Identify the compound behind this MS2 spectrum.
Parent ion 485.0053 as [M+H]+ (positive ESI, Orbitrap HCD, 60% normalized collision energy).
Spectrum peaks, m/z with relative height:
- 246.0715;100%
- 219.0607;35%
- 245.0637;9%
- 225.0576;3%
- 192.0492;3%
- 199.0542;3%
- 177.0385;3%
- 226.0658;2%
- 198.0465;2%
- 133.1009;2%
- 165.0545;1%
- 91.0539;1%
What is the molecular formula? C19H12Cl2F2N4O3S
Predicted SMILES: c1nc(N)ncc1C#Cc1c(F)ccc(NS(=O)(=O)c2cc(Cl)cc(CO)c2Cl)c1F
Identify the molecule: GCN2-IN-6
